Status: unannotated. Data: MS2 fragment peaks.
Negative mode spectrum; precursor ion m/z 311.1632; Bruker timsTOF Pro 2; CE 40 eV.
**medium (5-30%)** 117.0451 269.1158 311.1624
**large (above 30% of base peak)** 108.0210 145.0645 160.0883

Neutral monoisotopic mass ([M-H]-): 311.1632 + 1.0073 = 312.1705 Da
Elemental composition C16H20N6O (+2.0 ppm, RDBE 10), picked from 31 formulas within 10 ppm.
How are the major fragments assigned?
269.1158 C13H13N6O-, loss of propene (C3H6)
160.0883 C9H10N3-, loss of C7H9N3O
108.0210 C4H2N3O-, loss of C12H17N3
Matched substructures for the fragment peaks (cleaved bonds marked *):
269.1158 *n1nccc1NC(=O)c1cc(C)nc2c1c(C)nn2C
160.0883 *c1cc(C)nc2c1c(C)nn2C
108.0210 *C(=O)Nc1ccnn1*
In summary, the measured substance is C(=O)(Nc1ccnn1C(C)C)c1cc(C)nc2c1c(C)nn2C, of composition C16H20N6O.
